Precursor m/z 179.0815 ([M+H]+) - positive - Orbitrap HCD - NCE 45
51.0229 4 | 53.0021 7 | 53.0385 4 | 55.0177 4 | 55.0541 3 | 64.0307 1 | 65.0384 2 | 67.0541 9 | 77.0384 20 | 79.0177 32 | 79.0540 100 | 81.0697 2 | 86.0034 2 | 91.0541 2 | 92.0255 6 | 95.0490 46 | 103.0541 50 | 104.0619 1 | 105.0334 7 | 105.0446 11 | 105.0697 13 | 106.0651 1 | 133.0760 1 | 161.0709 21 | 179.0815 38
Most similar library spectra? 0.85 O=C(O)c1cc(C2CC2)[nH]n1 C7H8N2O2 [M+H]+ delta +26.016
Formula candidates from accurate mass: C9H10N2O2 (0.0 ppm), C4H11ClN6 (+4.8 ppm)
Molecular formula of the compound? C9H10N2O2
What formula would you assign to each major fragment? 161.0709 C9H9N2O+, 105.0446 C6H5N2+, 67.0541 C5H7+, 53.0385 C4H5+, 51.0229 C4H3+
Notes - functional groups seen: carboxylic acid, pyrazole
Translate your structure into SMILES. O=C(O)c1cc2n(n1)CC1(CC1)C2
